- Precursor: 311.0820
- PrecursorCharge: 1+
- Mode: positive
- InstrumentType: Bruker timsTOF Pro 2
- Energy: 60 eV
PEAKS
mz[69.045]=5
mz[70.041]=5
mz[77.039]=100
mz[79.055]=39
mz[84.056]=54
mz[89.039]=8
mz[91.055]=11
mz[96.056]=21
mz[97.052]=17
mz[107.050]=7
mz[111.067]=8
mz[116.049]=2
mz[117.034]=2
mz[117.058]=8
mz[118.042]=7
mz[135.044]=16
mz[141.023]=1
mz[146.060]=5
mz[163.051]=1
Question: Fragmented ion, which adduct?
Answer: [M+H]+
Question: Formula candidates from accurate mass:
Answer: C10H8F2N8O2 (+2.9 ppm), C12H14N4O4S (+3.7 ppm), C11H16ClF5O2 (-3.8 ppm), C9H15F5N2O2S (-8.8 ppm); 65 CHNOPSFCl formulas within 10 ppm
Question: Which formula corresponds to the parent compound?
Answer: C12H14N4O4S
Question: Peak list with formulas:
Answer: 97.052 C3H5N4+; 96.056 C4H6N3+; 84.056 C3H6N3+; 79.055 C6H7+; 77.039 C6H5+
Question: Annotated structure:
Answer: Cc1cc(S(=O)(=O)NCc2nncn2C)ccc1C(=O)O
